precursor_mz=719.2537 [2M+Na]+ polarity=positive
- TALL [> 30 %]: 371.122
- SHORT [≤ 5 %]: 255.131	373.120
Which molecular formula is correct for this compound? C15H22F2N2O3S. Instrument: Bruker timsTOF Pro 2. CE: 40 eV. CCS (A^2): 248.5.
